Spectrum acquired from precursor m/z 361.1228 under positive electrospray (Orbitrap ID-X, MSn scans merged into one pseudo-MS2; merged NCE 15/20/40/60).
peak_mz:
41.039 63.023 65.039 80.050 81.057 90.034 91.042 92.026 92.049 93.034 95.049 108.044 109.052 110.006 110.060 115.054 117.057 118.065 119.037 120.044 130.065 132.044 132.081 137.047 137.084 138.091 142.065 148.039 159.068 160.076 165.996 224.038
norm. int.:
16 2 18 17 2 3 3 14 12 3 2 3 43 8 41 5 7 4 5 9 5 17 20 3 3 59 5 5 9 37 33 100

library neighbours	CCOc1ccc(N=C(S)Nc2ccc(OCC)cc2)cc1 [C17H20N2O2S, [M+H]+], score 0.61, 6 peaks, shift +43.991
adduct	[M+H]+
neutral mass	360.1144
formula	C18H20N2O4S
rdbe	10
class	Anilides
groups	amide; aniline nitrogen; sulfonamide; benzene ring
smiles	CCOc1ccccc1NC(=O)c1ccccc1NS(=O)(=O)C1CC1
